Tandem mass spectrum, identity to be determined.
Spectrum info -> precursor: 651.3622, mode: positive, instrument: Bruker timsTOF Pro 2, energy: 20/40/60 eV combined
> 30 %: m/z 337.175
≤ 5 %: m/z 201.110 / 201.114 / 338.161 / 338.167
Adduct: [2M+Na]+. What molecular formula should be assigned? C16H22N6O. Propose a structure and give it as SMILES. CCCc1cc(C(=O)N2CCCN(c3cccnn3)CC2)[nH]n1. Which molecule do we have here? 1-(3-propyl-1H-pyrazole-5-carbonyl)-4-(pyridazin-3-yl)-1,4-diazepane.
